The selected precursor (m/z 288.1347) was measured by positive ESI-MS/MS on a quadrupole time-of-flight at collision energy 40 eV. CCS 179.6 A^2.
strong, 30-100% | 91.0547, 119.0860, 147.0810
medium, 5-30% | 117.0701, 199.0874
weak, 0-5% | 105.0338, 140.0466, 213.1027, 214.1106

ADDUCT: [M+H]+
PRECURSOR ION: C15H18N3O3+
FRAGMENTS: 213.1027 C13H13N2O+, 199.0874 C12H11N2O+, 147.0810 C10H11O+, 119.0860 C9H11+, 117.0701 C9H9+, 91.0547 C7H7+
FORMULA: C15H17N3O3
GROUPS: carboxylic acid, amide, benzene ring, pyrazole
SMILES: CC(C)c1cccc(C(=O)Nc2cnn(CC(=O)O)c2)c1
